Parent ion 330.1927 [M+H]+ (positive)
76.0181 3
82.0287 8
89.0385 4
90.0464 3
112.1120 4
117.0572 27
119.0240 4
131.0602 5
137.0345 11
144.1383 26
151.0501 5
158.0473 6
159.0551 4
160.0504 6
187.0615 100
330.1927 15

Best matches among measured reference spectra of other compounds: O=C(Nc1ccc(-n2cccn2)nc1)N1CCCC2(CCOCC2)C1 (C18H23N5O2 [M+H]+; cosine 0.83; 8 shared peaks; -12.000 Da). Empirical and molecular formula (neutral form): C17H23N5O2. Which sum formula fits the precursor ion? C17H24N5O2+. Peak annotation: 187.0615 C9H7N4O+, 160.0504 C8H6N3O+, 159.0551 C9H7N2O+, 158.0473 C9H6N2O+, 144.1383 C8H18NO+, 119.0240 C6H3N2O+, 112.1120 C7H14N+, 82.0287 C4H4NO+. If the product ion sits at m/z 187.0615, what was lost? C8H17NO. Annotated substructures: methoxy; urea; pyridine; piperidine; pyrazole. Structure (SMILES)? COCC1(C)CCN(C(=O)Nc2ccc(-n3cccn3)nc2)CC1. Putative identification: 4-(methoxymethyl)-4-methyl-N-[6-(1H-pyrazol-1-yl)pyridin-3-yl]piperidine-1-carboxamide. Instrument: Orbitrap ID-X, MSn scans merged into one pseudo-MS2. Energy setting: NCE 20/30/40/60 merged.
